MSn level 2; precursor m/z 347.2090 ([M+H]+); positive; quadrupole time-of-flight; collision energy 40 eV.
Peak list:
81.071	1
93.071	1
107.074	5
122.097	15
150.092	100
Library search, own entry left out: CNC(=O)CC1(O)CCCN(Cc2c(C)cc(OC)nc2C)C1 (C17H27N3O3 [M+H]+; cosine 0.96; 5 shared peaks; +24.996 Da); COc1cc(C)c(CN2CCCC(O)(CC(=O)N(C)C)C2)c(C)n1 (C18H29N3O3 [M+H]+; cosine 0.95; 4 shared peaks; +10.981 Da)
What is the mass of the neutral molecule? 346.2005
So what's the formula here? C18H26N4O3
Inferred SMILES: COc1cc(C)c(CN2CCCC(O)(Cc3nc(C)no3)C2)c(C)n1
